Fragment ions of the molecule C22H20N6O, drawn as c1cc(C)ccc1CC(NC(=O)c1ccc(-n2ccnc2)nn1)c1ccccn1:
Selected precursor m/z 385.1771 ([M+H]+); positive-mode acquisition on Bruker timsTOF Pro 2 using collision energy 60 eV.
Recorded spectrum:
78.0342	4.6 C5H4N+
91.0547	3.8 C7H7+
107.0608	11.1 C6H7N2+
115.0543	2.5 C9H7+
117.0624	6.5
129.0704	2.7
167.0732	5.7
179.0826	3.0
180.0816	76.9 C13H10N+
181.0890	100.0 C13H11N+
194.0973	27.6 C14H12N+
196.1127	37.1 C14H14N+
CCS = 198.2
